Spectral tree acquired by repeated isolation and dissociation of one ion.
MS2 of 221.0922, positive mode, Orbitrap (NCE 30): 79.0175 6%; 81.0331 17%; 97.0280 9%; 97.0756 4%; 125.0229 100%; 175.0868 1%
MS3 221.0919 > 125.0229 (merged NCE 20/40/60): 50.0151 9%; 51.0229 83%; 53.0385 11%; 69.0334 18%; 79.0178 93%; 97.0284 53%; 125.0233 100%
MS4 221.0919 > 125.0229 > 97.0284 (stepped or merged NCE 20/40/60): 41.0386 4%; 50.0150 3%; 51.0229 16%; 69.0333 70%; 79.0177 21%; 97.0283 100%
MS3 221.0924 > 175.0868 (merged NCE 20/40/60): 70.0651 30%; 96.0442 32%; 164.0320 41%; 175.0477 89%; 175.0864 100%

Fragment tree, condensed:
C11H13N2O3+ -(C5H8N2)-> C6H5O3+ -(CO)-> C5H5O2+
C11H13N2O3+ -(CH2O2)-> C10H11N2O+
Q: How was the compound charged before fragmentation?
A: [M+H]+
Q: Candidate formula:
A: C11H12N2O3
Q: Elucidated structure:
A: Cc1cc(C)n(Cc2ccc(C(=O)O)o2)n1
